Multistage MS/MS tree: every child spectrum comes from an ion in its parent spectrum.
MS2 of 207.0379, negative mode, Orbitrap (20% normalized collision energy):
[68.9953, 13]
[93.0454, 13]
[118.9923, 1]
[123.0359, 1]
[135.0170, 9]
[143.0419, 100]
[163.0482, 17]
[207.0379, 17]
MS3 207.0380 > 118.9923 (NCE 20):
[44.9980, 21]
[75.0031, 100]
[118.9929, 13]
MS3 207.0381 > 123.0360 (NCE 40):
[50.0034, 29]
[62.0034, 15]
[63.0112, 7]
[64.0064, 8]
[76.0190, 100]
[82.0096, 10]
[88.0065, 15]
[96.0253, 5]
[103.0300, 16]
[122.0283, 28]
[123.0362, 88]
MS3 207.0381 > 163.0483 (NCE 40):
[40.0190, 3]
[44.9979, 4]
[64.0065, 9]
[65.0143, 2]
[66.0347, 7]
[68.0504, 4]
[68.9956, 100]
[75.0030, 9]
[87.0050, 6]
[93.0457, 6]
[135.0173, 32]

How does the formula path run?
C7H6F3N2O2- -(CH2F2O2)-> C6H4FN2-
C7H6F3N2O2- -(CO2)-> C6H6F3N2-
{"adduct": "[M-H]-", "formula": "C7H7F3N2O2", "smiles": "CC(C(=O)O)n1ccc(C(F)(F)F)n1"}
